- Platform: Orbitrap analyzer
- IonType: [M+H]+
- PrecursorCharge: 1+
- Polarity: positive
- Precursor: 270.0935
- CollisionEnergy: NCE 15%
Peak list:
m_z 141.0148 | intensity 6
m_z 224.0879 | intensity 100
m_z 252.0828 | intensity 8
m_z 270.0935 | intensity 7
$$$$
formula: C13H13F2NO3
fragments: 252.0828 C13H12F2NO2+, 224.0879 C12H12F2NO+, 141.0148 C7H3F2O+
smiles: C1(NC(=O)c2cc(F)ccc2F)(C(=O)O)CCCC1
